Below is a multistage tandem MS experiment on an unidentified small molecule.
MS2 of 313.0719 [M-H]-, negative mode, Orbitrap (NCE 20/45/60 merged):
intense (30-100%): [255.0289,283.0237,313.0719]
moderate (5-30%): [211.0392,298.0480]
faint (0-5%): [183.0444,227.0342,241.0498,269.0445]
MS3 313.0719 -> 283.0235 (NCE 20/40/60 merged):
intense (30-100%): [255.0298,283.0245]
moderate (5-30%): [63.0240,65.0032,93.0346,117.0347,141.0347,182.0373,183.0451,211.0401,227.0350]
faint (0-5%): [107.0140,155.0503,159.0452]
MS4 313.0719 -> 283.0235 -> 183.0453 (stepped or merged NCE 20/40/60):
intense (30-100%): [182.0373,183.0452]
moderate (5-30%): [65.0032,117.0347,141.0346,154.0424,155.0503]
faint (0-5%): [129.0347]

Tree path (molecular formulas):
C17H13O6- -(C2H6)-> C15H7O6-
FORMULA	C17H14O6
CLASS	Flavonoids
NP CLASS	Shikimates and Phenylpropanoids > Flavonoids > Flavonols
NAME	Ermanin
SMILES	COc1ccc(-c2oc3cc(O)cc(O)c3c(=O)c2OC)cc1
